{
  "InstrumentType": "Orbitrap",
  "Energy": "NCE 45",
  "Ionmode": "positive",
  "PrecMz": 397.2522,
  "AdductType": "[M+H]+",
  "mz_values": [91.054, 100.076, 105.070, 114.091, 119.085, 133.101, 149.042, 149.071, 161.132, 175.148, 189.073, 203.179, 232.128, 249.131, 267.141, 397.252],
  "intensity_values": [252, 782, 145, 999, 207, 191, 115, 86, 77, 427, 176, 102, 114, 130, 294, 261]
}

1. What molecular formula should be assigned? C21H36N2O3S
2. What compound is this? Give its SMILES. CC(C)c1cc(C(C)C)c(S(=O)(=O)NCCN2CCOCC2)c(C(C)C)c1
